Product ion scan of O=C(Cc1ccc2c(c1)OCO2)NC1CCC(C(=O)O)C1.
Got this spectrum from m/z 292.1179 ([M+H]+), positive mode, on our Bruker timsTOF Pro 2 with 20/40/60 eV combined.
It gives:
HIGH: [112.0765 [C6H10NO+],135.0449 [C8H7O2+]]
MID: [77.0395 [C6H5+],105.0341 [C7H5O+],130.0869 [C6H12NO2+],292.1187 [C15H18NO5+]]
LOW: [79.0550 [C6H7+]]
